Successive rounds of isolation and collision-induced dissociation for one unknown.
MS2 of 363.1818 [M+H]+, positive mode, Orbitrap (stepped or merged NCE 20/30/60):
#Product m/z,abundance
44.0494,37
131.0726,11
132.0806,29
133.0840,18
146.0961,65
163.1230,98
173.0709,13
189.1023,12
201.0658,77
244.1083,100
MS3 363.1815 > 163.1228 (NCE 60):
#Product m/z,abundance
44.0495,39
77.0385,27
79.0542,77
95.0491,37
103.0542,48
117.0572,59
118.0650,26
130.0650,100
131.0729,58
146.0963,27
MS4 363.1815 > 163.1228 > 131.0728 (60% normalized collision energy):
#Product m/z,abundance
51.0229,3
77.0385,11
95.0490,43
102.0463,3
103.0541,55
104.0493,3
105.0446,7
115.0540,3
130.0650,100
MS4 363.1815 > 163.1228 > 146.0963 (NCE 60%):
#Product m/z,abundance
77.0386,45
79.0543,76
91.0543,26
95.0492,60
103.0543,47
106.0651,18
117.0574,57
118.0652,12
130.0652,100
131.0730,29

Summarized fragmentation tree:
C21H23N4O2+ -(C11H8N2O2)-> C10H15N2+ -(CH6N)-> C9H9N+
C21H23N4O2+ -(C11H8N2O2)-> C10H15N2+ -(H3N)-> C10H12N+
Question: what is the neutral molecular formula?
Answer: C21H22N4O2
Question: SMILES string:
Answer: Cn1c(=O)ccc2ccc(NC(=O)NCCN3CCc4ccccc43)cc21
